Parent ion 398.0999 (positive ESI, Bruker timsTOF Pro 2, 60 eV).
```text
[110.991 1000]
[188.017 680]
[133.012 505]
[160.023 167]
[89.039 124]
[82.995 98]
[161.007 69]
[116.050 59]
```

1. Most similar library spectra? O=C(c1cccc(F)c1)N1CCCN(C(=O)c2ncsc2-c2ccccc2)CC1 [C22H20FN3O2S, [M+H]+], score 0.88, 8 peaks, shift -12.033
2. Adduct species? [M+H]+
3. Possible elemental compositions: C17H20FN3O3S2 (-1.0 ppm), C20H19N3O2S2 (+1.9 ppm), C10H18ClFN9O3P (-4.2 ppm), C14H24ClN3O4S2 (+7.4 ppm); 179 CHNOPSFCl formulas within 10 ppm
4. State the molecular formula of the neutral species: C20H19N3O2S2
5. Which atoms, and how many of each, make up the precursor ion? C20H20N3O2S2+
6. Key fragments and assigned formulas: 188.017 C10H6NOS+; 160.023 C9H6NS+; 110.991 C5H3OS+
7. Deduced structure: O=C(c1ccsc1)N1CCCN(C(=O)c2ncsc2-c2ccccc2)CC1
